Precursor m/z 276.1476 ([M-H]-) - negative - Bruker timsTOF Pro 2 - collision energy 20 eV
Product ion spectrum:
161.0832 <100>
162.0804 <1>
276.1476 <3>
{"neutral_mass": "277.1539", "formula": "C13H19N5O2", "fragments": "161.0832 C8H9N4-", "smiles": "CCCc1cc(N(CCC)CC(=O)O)n2ncnc2n1", "name": "2-[propyl({5-propyl-[1,2,4]triazolo[1,5-a]pyrimidin-7-yl})amino]acetic acid"}
